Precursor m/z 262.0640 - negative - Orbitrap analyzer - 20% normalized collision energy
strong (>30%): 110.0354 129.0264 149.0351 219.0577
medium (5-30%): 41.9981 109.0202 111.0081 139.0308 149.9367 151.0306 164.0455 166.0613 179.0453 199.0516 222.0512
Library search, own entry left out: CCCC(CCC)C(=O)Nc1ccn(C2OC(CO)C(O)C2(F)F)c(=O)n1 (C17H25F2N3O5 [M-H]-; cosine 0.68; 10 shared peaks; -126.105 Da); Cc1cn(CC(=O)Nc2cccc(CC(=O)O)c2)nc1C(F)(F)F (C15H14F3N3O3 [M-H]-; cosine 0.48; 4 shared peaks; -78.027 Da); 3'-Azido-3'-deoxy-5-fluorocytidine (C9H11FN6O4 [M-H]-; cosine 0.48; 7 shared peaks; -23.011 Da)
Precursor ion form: [M-H]-
Which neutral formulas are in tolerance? C9H11F2N3O4 (-1.8 ppm), C9H15Cl2N5 (+3.1 ppm), C8H9N9S (+4.2 ppm), C11H15ClFNO3 (-4.5 ppm); 15 CHNOPSFCl formulas within 5 ppm
Proposed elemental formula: C9H11F2N3O4
Motif-indicating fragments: 41.9981 = cyanate
Structural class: Pyrimidine nucleosides / Pyrimidine 2-deoxyribonucleosides
Propose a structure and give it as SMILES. Nc1ccn(C2OC(CO)C(O)C2(F)F)c(=O)n1
Exam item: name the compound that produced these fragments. gemcitabine
What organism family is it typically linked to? Trichocomaceae
